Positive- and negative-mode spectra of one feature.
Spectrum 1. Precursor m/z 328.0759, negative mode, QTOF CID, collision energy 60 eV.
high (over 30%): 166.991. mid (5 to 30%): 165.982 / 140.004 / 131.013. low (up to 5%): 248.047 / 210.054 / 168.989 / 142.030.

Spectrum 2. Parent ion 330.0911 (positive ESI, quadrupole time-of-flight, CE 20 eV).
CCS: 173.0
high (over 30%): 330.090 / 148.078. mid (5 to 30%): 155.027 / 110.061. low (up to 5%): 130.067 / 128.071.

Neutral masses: 329.0832 from 328.0759 as [M-H]-; 329.0838 from 330.0911 as [M+H]+.
Formula	C15H17ClFNO4
Fragments	from the [M+H]+ precursor, 148.078 C6H11FNO2+
Smiles	COc1ccc(Cl)cc1CC(=O)N1CCC(CF)(C(=O)O)C1
